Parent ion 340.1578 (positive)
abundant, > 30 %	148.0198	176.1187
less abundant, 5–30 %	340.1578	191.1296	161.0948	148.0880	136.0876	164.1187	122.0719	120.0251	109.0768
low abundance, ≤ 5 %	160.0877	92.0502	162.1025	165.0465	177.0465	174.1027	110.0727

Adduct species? [M+H]+. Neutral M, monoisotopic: 339.1495. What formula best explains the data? C18H18FN5O. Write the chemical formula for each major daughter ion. 191.1296 C10H15N4+; 176.1187 C10H14N3+; 164.1187 C9H14N3+; 148.0198 C8H3FNO+; 120.0251 C7H3FN+. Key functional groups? amide, nitrile, benzene ring, piperidine, aryl fluoride. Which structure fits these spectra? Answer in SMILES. N#Cc1c(F)cccc1C(=O)N1CCCC(c2n[nH]c(C3CC3)n2)C1. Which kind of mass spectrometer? Bruker timsTOF Pro 2. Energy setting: 40 eV. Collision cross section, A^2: 173.8.
